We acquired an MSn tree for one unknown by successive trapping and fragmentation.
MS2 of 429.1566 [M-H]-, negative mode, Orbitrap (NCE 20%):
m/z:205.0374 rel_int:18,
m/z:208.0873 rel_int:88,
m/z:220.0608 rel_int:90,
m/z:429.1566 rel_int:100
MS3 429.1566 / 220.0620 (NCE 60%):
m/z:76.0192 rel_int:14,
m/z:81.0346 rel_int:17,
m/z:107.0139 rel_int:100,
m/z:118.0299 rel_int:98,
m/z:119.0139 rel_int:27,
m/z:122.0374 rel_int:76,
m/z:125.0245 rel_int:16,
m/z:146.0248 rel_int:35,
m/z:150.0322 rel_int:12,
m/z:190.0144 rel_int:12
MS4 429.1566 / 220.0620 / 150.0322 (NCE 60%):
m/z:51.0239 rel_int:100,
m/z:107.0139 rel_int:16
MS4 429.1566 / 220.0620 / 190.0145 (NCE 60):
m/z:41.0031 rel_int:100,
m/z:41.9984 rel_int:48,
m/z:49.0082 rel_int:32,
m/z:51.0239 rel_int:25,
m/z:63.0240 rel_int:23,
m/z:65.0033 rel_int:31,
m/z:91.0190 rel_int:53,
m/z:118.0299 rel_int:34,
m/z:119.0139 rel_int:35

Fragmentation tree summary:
C24H21N4O4-, minus C13H11N3 gives C11H10NO4-, minus C3H4NO gives C8H6O3-
C24H21N4O4-, minus C13H11N3 gives C11H10NO4-, minus C2H6 gives C9H4NO4-
1. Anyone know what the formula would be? C24H22N4O4
2. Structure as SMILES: n1(-c2ccc(NC(=O)CNC(=O)c3ccc(OC)c(OC)c3)cc2)cnc2ccccc21
